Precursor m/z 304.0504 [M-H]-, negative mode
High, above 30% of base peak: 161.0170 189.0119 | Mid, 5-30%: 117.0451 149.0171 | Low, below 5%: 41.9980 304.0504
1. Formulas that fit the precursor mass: C9H15ClF3N3OS (+0.1 ppm), C9H9F2N5O5 (+1.6 ppm), C12H11N5O3S (-1.9 ppm), C13H17Cl2NO3 (-2.9 ppm), C12H8F5N3O (-3.5 ppm); 28 CHNOPSFCl formulas within 5 ppm
2. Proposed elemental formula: C12H11N5O3S
3. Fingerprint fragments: 41.9980 = cyanate
4. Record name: 2-(1H-benzimidazol-2-ylsulfanyl)-N-(4-methoxy-1,2,5-oxadiazol-3-yl)acetamide
5. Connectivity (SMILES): COc1nonc1NC(=O)CSc1nc2ccccc2[nH]1
6. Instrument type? Orbitrap ID-X
7. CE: NCE 15/20/60 merged
